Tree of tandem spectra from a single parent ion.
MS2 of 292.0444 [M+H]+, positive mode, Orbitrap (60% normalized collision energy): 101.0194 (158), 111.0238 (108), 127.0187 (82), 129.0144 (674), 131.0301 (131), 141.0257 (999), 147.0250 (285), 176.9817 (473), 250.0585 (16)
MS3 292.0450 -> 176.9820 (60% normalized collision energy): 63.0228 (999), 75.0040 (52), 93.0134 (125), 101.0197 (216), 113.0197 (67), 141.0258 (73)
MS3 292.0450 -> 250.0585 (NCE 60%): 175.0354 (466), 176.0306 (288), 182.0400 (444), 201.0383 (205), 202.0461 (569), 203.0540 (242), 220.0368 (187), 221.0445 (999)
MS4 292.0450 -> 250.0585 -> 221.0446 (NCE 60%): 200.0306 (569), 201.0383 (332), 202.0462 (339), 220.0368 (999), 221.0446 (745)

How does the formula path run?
C11H12F2NO4S+ -(C5H9NO2)-> C6H3F2O2S+
{"formula": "C11H11F2NO4S", "name": "(2R)-1-(2,6-difluorobenzenesulfonyl)pyrrolidine-2-carboxylic acid", "smiles": "O=C(O)C1CCCN1S(=O)(=O)c1c(F)cccc1F"}
